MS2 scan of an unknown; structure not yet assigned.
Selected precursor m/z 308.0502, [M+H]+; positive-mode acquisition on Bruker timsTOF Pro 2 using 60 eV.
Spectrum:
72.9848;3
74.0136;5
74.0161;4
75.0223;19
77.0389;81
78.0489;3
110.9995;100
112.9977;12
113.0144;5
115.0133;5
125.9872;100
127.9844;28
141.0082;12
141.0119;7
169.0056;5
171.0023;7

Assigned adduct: [M+H]+. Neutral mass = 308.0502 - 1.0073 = 307.0429 Da.
10 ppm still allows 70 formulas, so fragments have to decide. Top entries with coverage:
C13H10FN3O3S +0.8 ppm, 100%
C12H12ClF2NO4 +2.1 ppm, 100%
C11H12F2NO5P +2.6 ppm, 100%
C10H11F2N3O4S -3.0 ppm, 97%
C11H15FNO4PS -4.6 ppm, 100%
The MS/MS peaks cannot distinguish C12H12ClF2NO4 from C13H10FN3O3S. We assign C12H12ClF2NO4 (+2.1 ppm error, RDBE 6).
How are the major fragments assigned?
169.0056 C8H6ClO2+, loss of C4H7F2NO2
141.0082 C7H6ClO+, loss of C5H7F2NO3
125.9872 C6H3ClO+, loss of C6H10F2NO3
113.0144 C6H6Cl+, loss of C6H7F2NO4
110.9995 C6H4Cl+, loss of C6H9F2NO4
77.0389 C6H5+, loss of C6H8ClF2NO4; phenyl
75.0223 C6H3+, loss of C6H10ClF2NO4
Cleavage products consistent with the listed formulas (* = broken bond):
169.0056 *C(=O)c1ccc(Cl)c(OC)c1
141.0082 *c1ccc(Cl)c(OC)c1
125.9872 *Oc1cc(*)ccc1Cl
113.0144 *c1ccc(Cl)c(*)c1
Compound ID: 2-[(4-chloro-3-methoxyphenyl)formamido]-4,4-difluorobutanoic acid; molecular formula C12H12ClF2NO4; SMILES COc1cc(C(=O)NC(CC(F)F)C(=O)O)ccc1Cl
